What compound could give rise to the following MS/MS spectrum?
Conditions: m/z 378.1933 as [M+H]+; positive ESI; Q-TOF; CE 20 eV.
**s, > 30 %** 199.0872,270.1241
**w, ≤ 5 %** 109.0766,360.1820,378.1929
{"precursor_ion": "C21H24N5O2+", "fragments": "270.1241 C15H16N3O2+, 199.0872 C12H11N2O+", "formula": "C21H23N5O2", "rdbe": "13", "groups": "amide; benzene ring; pyridine; pyrazole", "name": "2-[1-(3,5-dimethyl-1-phenyl-1H-pyrazol-4-yl)-N-methylformamido]-N-(4-methylpyridin-2-yl)acetamide", "smiles": "Cc1ccnc(NC(=O)CN(C)C(=O)c2c(C)nn(-c3ccccc3)c2C)c1"}
